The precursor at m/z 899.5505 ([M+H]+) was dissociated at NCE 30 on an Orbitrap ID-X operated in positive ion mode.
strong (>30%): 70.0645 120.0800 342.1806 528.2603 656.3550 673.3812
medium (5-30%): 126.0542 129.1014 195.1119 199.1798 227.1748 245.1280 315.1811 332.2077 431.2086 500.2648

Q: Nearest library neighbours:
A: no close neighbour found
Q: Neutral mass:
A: 898.5429
Q: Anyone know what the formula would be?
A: C48H70N10O7
Q: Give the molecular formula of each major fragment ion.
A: 673.3812 C36H49N8O5+, 656.3550 C36H46N7O5+, 528.2603 C30H34N5O4+, 332.2077 C17H26N5O2+, 315.1811 C17H23N4O2+, 227.1748 C12H23N2O2+, 199.1798 C11H23N2O+, 70.0645 C4H8N+
Q: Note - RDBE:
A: 19
Q: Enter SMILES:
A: CCC(C)C(NC(=O)C(N)CC(C)C)C(=O)N1CCCC1C(=O)N1CCCC1C(=O)NC(Cc1ccccc1)C(=O)NC(Cc1c[nH]c2ccccc12)C(=O)NC(CCCCN)C(N)=O
